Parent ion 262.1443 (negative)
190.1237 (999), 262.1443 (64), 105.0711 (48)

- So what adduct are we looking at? [M-H]-
- Exact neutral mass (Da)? 263.1521
- Which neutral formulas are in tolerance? C10H22ClN5O (+1.1 ppm), C9H22N5O2P (+1.8 ppm), C15H21NO3 (-2.2 ppm), C8H18FN7O2 (+3.7 ppm); 6 CHNOPSFCl formulas within 5 ppm
- Formula: C15H21NO3
- Annotate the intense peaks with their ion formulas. 190.1237 C12H16NO-, 105.0711 C8H9-
- SMILES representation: CCc1ccc(C(=O)N(CCC(=O)O)C(C)C)cc1
- Instrument: Orbitrap ID-X, MSn scans merged into one pseudo-MS2
- CE: merged NCE 20/30/40/60
